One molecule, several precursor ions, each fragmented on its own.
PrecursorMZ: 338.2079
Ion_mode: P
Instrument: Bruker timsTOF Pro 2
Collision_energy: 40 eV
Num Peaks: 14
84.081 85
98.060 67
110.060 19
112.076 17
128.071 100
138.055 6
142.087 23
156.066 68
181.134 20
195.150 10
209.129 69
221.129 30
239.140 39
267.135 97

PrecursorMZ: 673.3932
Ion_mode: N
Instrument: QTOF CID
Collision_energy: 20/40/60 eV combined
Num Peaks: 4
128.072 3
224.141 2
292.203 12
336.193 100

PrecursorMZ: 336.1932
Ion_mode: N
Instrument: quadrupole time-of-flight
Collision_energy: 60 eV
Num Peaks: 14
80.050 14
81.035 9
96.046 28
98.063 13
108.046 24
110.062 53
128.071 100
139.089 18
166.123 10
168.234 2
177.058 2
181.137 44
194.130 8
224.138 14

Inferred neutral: 337.2006 from 338.2079 as [M+H]+, 337.2002 from 673.3932 as [2M-H]-, 337.2005 from 336.1932 as [M-H]-
Formula	C17H27N3O4
Fragments	from the [M-H]- precursor, 181.137 C10H17N2O-, 128.071 C6H10NO2-, 110.062 C6H8NO-, 108.046 C6H6NO-, 96.046 C5H6NO-
Smiles	C(=O)(O)C1(C)CCN(C(=O)C2CCCN(C(=O)N3CCCC3)C2)C1
